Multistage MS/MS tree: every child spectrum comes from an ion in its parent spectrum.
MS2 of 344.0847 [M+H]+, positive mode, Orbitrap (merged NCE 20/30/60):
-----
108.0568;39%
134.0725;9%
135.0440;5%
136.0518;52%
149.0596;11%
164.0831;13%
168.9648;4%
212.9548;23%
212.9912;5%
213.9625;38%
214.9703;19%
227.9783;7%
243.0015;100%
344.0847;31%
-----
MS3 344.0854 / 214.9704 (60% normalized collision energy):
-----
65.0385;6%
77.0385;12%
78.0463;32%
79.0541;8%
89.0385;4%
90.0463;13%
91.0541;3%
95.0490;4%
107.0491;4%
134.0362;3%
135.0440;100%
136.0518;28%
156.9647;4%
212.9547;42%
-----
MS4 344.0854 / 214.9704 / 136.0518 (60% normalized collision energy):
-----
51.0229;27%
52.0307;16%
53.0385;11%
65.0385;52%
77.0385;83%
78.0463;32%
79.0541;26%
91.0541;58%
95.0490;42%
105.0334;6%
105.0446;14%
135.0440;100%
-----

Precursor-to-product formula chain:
C15H23BrNO3+, minus C7H15NO gives C8H8BrO2+
formula: C15H22BrNO3
name: N-(5-bromo-2-ethoxy-3-methoxybenzyl)-N-(tetrahydro-2-furanylmethyl)amine
smiles: CCOc1c(CNCC2CCCO2)cc(Br)cc1OC
